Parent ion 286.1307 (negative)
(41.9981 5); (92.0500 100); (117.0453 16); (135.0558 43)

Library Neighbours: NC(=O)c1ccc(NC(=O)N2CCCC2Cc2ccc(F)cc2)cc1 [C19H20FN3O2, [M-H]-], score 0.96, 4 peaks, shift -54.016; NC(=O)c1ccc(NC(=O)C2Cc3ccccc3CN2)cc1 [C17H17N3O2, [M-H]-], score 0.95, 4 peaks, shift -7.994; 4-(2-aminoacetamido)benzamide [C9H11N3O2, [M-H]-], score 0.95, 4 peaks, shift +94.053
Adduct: [M-H]-
Formula: C14H17N5O2
Fragments: 135.0558 C7H7N2O-, 117.0453 C7H5N2-, 92.0500 C6H6N-, 41.9981 CNO-
Rdbe: 9
Smiles: c1cc(C(N)=O)ccc1NC(=O)NCc1cc(C)nn1C
Instrument: Orbitrap ID-X
Collision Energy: 60% (normalized)
